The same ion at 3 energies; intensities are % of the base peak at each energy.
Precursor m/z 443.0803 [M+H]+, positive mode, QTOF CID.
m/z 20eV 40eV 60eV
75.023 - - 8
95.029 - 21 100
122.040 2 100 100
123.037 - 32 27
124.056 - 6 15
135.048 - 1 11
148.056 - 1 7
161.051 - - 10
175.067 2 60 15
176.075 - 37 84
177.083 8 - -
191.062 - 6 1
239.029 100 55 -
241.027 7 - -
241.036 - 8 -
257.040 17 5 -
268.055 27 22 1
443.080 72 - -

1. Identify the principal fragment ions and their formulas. 268.055 C11H11FN3O2S+; 175.067 C10H8FN2+; 95.029 C6H4F+
2. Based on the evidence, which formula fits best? C18H14F4N4O3S
3. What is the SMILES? Cc1c(S(=O)(=O)NCC(=O)Nc2ccc(F)c(F)c2F)cnn1-c1ccc(F)cc1
